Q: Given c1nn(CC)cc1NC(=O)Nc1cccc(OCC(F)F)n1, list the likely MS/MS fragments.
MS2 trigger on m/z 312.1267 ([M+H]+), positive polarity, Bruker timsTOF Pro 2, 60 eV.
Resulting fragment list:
[82.0404,9]
[82.0530,20]
[93.0453,16]
[95.0605,3]
[110.0381,100]
[111.0373,4]
[111.0532,2]
[138.0667,25]
CCS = 166.6
